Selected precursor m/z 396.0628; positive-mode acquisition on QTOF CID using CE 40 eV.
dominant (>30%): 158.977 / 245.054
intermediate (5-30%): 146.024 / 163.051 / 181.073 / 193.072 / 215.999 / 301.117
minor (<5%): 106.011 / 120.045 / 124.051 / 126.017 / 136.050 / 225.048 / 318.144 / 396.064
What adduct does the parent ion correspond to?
[M+H]+
Formula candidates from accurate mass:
C16H15Cl2N5O3 (+0.8 ppm), C11H20ClF2N3O4S2 (+0.9 ppm), C16H14ClN3O7 (+8.8 ppm); 196 CHNOPSFCl formulas within 10 ppm
Based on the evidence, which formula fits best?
C16H15Cl2N5O3
Looking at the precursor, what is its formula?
C16H16Cl2N5O3+
Note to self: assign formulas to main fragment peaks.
215.999 C9H8Cl2NO+; 193.072 C8H9N4O2+; 181.073 C7H9N4O2+; 158.977 C7H5Cl2+
Annotation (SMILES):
n1cn(CC(=O)NCc2ccc(Cl)cc2Cl)c2c(=O)n(C)c(=O)n(C)c12
